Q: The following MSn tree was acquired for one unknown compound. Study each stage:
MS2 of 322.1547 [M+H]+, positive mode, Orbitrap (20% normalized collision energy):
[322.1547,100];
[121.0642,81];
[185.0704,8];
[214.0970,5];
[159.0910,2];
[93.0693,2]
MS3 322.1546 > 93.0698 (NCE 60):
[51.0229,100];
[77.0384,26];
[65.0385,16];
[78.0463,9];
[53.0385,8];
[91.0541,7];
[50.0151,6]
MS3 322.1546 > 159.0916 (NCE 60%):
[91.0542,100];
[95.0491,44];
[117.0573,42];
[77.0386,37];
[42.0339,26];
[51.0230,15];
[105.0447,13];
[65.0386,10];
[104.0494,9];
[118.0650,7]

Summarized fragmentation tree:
C19H20N3O2+ -(C12H11N3O2)-> C7H9+
C19H20N3O2+ -(C9H9NO2)-> C10H11N2+
Formula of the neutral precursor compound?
C19H19N3O2
Q: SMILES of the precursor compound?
n1c(C)cc(C(=O)NCc2ccccc2OC)n1-c1ccccc1
